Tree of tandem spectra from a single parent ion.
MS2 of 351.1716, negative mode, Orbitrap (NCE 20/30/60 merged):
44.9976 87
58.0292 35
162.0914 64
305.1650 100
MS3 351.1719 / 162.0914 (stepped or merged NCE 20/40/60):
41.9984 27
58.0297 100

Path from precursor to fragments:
C21H23N2O3-, minus C11H11NO2 gives C10H12NO-
- Selected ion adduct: [M+HCOO]-
- Formula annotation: C20H22N2O
- Report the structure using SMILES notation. Cc1cc2cc(CNC(=O)CCCc3ccccc3)ccc2[nH]1
- Known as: N-[(2-methyl-1H-indol-5-yl)methyl]-4-phenylbutanamide
